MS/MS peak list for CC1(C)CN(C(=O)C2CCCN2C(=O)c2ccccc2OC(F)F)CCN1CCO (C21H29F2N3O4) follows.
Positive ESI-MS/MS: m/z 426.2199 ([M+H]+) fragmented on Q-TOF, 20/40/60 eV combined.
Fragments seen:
tall, >30%: [171.027 [C8H5F2O2+],426.222 [C21H30F2N3O4+]]
medium, 5-30%: [123.025,240.084 [C12H12F2NO2+],268.079 [C13H12F2NO3+],355.148 [C17H21F2N2O4+],365.169 [C19H23F2N2O3+]]
short, <5%: [95.030,126.092 [C7H12NO+]]
